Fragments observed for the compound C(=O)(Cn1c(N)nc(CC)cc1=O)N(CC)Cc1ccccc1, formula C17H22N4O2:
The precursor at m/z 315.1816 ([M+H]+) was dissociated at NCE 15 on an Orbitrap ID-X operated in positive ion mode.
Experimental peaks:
315.182 ... 19 <C17H23N4O2+>, 180.077 ... 100 <C8H10N3O2+>, 136.112 ... 90 <C9H14N+>, 91.054 ... 8 <C7H7+>
